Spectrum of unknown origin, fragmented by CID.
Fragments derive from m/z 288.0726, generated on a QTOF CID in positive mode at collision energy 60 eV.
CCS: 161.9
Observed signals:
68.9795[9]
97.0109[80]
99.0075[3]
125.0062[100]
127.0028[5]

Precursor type [M+H]+; M(neutral) = 288.0726 - 1.0073 = 287.0653 Da.
Elemental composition C12H17NO3S2 (+1.2 ppm, RDBE 5), picked from 37 formulas within 10 ppm.
Identify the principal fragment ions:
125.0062 C6H5OS+, loss of C6H13NO2S
97.0109 C5H5S+, loss of C7H13NO3S
68.9795 C3HS+, loss of C9H17NO3S
Match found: C12H17NO3S2 / Cc1cscc1C(=O)N1CCS(=O)(=O)C(C)C1C
